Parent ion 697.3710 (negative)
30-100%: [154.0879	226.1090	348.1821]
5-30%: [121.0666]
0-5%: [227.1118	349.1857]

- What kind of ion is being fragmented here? [2M-H]-
- Formula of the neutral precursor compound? C19H27NO5
- Composition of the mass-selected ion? C38H53N2O10-
- Top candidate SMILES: Cc1ccc(C)c(OCCC(=O)N(CCC(=O)O)C2CCOCC2)c1
- Name: 3-[3-(2,5-dimethylphenoxy)-N-(oxan-4-yl)propanamido]propanoic acid
- Instrument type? Bruker timsTOF Pro 2
- Collision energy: stepped 20/40/60 eV
- Collision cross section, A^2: 268.0
